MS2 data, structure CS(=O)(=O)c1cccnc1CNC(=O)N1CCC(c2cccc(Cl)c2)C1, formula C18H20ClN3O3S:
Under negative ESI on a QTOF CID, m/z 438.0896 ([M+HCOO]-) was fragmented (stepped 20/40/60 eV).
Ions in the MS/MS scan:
INTENSE [30-100%]: [392.083]
MODERATE [5-30%]: [78.986, 211.018]
FAINT [0-5%]: [63.962, 135.010]
CCS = 201.6
